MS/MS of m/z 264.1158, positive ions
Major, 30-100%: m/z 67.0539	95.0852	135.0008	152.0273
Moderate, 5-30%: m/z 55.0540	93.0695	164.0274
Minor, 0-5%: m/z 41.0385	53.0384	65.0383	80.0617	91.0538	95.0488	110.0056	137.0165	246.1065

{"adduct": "[M+H]+", "candidate_formulas": "C11H19FNO3P (-0.5 ppm), C10H15F2N3O3 (+1.4 ppm), C13H17N3OS (-2.7 ppm), C5H16ClF2N7O (+4.7 ppm); 9 CHNOPSFCl formulas within 5 ppm", "formula": "C13H17N3OS", "precursor_ion": "C13H18N3OS+", "smiles": "OC1(CNc2ncnc3sccc23)CCCCC1", "instrument": "Orbitrap ID-X", "collision_energy": "60% (normalized)"}
